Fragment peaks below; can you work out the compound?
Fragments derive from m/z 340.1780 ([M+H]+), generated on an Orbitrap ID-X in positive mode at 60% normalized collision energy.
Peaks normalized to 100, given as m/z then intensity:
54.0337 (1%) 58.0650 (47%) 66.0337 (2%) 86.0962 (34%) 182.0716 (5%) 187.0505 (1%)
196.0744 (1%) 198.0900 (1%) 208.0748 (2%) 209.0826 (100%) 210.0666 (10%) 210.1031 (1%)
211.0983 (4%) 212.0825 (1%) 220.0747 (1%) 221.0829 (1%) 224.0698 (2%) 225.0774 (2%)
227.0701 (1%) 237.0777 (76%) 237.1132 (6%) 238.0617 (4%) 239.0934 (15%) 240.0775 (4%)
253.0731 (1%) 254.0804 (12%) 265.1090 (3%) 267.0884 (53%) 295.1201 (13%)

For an [M+H]+ ion, the uncharged species has mass 340.1780 - 1.0073 = 339.1707 Da.
Entry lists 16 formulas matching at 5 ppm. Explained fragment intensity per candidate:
C9H23FN9O2P +3.2 ppm, 84%
C18H21N5O2 +3.5 ppm, 90%
C10H22F5N5O2 +4.0 ppm, 81%
C14H26FNO7 +4.1 ppm, 83%
C18H29NOS2 +4.9 ppm, 56%
Since C18H21N5O2 explains more fragment intensity than any rival, it was chosen (+3.5 ppm, RDBE 11).
Peak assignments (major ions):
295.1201 C16H15N4O2+, loss of dimethylamine or ethylamine (C2H7N)
267.0884 C14H11N4O2+, loss of C4H11N
254.0804 C13H10N4O2+, loss of C5H12N
239.0934 C13H11N4O+, loss of C5H11NO
237.0777 C13H9N4O+, loss of C5H13NO
210.0666 C12H8N3O+, loss of C6H14N2O
209.0826 C12H9N4+, loss of C6H13NO2
86.0962 C5H12N+, loss of C13H10N4O2
58.0650 C3H8N+, loss of C15H14N4O2; dimethyliminium
Each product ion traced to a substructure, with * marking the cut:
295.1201 *CCCNc1ccn2ncc(-c3ccc4c(c3)OCO4)c2n1
267.0884 *CNc1ccn2ncc(-c3ccc4c(c3)OCO4)c2n1
254.0804 *Nc1ccn2ncc(-c3ccc4c(c3)OCO4)c2n1
86.0962 *CCCN(C)C
The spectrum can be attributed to RET-IN-3, C18H21N5O2, CN(C)CCCNc1ccn2ncc(-c3ccc4c(c3)OCO4)c2n1.
